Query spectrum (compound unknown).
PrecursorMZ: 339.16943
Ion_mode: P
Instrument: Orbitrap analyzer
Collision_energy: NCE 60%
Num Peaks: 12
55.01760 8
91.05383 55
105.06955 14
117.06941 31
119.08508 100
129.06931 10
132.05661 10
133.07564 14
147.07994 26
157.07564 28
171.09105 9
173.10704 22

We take [M+H]+, so the intact neutral weighs 339.16943 - 1.0073 = 338.1622 Da.
How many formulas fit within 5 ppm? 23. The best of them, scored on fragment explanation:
C15H23ClN6O -0.1 ppm, 100%
C14H23N6O2P +0.4 ppm, 100%
C13H19FN8O2 +1.9 ppm, 100%
C20H22N2O3 -2.6 ppm, 100%
Candidate C20H22N2O3 preferred (-2.6 ppm, RDBE 11); candidates such as C15H23ClN6O achieve the same coverage only with more heteroatom kinds.
Explained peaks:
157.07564 C10H9N2+, loss of C10H14O3
147.07994 C10H11O+, loss of C10H12N2O2
119.08508 C9H11+, loss of C11H12N2O3
117.06941 C9H9+, loss of C11H14N2O3
91.05383 C7H7+, loss of C13H16N2O3
Fragments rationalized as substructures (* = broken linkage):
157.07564 *C(*)Cn1c(C)nc2ccccc21
147.07994 *CC(*)COc1cccc(C)c1
91.05383 *c1cccc(C)c1
Confirmed: CC(=O)OC(COc1cccc(C)c1)Cn1c(C)nc2ccccc21 (C20H22N2O3).
